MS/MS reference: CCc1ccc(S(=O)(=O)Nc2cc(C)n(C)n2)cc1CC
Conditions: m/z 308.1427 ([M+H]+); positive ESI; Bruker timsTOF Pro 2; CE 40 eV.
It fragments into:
big peaks [over 30%]: 110.0722 [C5H8N3+], 111.0799
mid-size peaks [5 to 30%]: 83.0606 [C4H7N2+], 198.1035, 201.1392, 212.1185, 242.1658
small peaks [up to 5%]: 81.0452 [C4H5N2+], 105.0705 [C8H9+], 173.1077, 186.1149, 214.1319, 226.1350, 227.1408
Ion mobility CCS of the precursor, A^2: 177.9
